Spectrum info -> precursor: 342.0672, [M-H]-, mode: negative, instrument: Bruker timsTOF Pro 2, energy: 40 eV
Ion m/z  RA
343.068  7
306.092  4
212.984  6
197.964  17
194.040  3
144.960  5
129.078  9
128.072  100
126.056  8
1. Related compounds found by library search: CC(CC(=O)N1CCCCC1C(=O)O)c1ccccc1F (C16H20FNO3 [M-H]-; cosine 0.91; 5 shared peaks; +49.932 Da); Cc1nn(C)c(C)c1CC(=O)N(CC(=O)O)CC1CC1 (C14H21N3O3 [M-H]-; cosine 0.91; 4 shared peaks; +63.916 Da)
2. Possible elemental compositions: C16H19Cl2NO3 (+0.8 ppm), C10H19ClF4NO3P (+5.1 ppm), C17H11F2N3O3 (-6.9 ppm); 94 CHNOPSFCl formulas within 10 ppm
3. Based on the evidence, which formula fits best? C16H19Cl2NO3
4. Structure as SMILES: CC(Cc1ccc(Cl)cc1Cl)C(=O)N1CCC(C(=O)O)CC1
5. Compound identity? 1-[3-(2,4-dichlorophenyl)-2-methylpropanoyl]piperidine-4-carboxylic acid
